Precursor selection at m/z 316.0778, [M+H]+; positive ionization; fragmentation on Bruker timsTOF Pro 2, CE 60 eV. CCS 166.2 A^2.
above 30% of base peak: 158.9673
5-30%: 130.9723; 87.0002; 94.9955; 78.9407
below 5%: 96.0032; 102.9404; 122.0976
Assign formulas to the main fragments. 158.9673 C6H4ClOS+, 130.9723 C5H4ClS+, 96.0032 C5H4S+, 94.9955 C5H3S+
Annotate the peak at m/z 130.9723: C5H4ClS+
Determine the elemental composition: C14H18ClNO3S
What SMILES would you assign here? Cc1csc(C(=O)N2CCCCC2CCC(=O)O)c1Cl
